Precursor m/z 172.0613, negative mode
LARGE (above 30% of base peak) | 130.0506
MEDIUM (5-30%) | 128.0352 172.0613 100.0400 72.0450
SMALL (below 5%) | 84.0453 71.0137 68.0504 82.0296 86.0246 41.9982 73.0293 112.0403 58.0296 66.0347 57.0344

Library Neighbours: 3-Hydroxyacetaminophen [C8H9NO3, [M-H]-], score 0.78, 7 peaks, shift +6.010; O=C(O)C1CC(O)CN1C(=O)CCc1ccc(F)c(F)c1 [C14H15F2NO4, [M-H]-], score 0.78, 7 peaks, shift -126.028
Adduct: [M-H]-
Candidate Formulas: C7H11NO4 (-1.3 ppm)
Formula: C7H11NO4
Fragments: 130.0506 C5H8NO3-; 128.0352 C5H6NO3-; 100.0400 C4H6NO2-
Neutral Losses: C2H2O (ketene) to 130.0506
Diagnostic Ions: 41.9982 = cyanate
Smiles: CC(=O)N1CC(O)CC1C(=O)O
Instrument: Orbitrap ID-X, MSn scans merged into one pseudo-MS2
Collision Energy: NCE 15/20/40/60 merged
